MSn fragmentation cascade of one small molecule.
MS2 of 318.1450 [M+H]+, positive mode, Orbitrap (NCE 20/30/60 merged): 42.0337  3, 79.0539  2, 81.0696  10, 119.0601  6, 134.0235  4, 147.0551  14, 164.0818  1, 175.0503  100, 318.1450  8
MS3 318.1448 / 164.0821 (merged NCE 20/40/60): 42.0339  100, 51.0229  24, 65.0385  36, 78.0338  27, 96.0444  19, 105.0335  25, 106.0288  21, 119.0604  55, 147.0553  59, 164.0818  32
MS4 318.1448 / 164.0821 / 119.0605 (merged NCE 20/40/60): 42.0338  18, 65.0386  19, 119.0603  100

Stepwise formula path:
C16H20N3O4+, minus C8H10O3 gives C8H10N3O+, minus CH3NO gives C7H7N2+
{"formula": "C16H19N3O4", "smiles": "Cn1cc(C(=O)NC2CCC(C(=O)O)CC2)c(-c2ccco2)n1"}
